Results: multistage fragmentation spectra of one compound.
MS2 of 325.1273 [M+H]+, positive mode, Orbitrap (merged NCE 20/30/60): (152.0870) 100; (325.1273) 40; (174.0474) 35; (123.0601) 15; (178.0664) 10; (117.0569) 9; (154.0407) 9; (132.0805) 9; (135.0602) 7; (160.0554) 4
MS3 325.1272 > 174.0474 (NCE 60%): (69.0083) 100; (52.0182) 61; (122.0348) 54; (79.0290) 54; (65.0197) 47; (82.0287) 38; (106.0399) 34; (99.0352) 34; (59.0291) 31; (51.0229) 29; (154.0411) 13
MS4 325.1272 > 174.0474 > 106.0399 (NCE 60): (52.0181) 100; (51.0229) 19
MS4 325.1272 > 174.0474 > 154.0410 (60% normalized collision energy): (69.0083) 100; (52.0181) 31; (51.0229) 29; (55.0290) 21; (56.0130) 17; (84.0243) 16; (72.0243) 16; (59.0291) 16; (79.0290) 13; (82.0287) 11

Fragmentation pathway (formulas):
C15H16F3N4O+ -(C9H10FN)-> C6H6F2N3O+ -(CH2F2O)-> C5H4N3+
C15H16F3N4O+ -(C9H10FN)-> C6H6F2N3O+ -(FH)-> C6H5FN3O+
formula	C15H15F3N4O
smiles	O=C(Nc1ccn(CC(F)F)n1)N1CCc2cc(F)ccc2C1
